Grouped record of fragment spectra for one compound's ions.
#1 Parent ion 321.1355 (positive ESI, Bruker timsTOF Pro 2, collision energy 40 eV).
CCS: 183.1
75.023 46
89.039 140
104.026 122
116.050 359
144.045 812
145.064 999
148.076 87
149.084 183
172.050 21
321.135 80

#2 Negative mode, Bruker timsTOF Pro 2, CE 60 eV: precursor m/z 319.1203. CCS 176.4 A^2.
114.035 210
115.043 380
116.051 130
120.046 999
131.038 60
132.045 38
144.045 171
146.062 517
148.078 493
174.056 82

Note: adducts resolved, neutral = 320.1282 from 321.1355 as [M+H]+; 320.1276 from 319.1203 as [M-H]-.
formula	C18H16N4O2
fragments	from the [M+H]+ precursor, 148.076 C9H10NO+; 145.064 C10H9O+; 144.045 C9H6NO+; 116.050 C8H6N+; 89.039 C7H5+
name	1-[4-(1H-1,2,3-triazol-1-yl)benzoyl]-1,2,3,4-tetrahydroquinolin-8-ol
smiles	O=C(c1ccc(-n2ccnn2)cc1)N1CCCc2cccc(O)c21
